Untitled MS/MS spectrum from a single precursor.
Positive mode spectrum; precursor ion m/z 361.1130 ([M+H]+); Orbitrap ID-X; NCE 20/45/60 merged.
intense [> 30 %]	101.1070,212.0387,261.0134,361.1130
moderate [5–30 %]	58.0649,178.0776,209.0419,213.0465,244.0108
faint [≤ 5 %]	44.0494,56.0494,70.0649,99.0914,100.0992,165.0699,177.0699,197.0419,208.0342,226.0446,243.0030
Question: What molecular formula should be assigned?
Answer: C19H21ClN2OS
Question: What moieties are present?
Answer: tertiary amine, benzene ring, piperazine, aryl chloride
Question: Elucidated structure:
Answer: CN1CCN(C2Cc3ccccc3[S+]([O-])c3ccc(Cl)cc32)CC1
